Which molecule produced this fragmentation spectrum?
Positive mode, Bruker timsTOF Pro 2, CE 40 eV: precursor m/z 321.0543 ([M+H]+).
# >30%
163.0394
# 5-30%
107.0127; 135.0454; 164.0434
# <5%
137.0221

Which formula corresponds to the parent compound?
C14H12N2O5S
Output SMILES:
O=C(NCc1nc(C(=O)O)cs1)c1ccc2c(c1)OCCO2
